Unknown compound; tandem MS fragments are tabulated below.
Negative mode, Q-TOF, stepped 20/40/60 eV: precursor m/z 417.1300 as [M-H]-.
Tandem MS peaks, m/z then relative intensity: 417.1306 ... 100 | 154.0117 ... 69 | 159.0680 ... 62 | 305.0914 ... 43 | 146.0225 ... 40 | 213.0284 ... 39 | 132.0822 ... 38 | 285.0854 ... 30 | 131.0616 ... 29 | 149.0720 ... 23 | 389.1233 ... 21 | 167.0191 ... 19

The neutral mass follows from [M-H]- as 417.1300 + 1.0073 = 418.1373 Da.
Accurate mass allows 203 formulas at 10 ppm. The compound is C19H17F3N6O2 (+1.8 ppm, 13 rings plus double bonds).
Product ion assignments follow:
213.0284 C9H4F3N2O-, loss of C10H12N4O
159.0680 C8H7N4-, loss of C11H9F3N2O2
146.0225 C6H3F3N-, loss of C13H13N5O2
Substructures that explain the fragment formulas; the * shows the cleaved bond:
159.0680 *n1nnc(-c2ccc(C)cc2)n1
146.0225 *Nc1ccc(F)c(F)c1F
So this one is 2-[5-(4-methylphenyl)-2H-1,2,3,4-tetrazol-2-yl]-N-{[(2,3,4-trifluorophenyl)carbamoyl]methyl}propanamide, C19H17F3N6O2, with SMILES Cc1ccc(-c2nnn(C(C)C(=O)NCC(=O)Nc3ccc(F)c(F)c3F)n2)cc1.
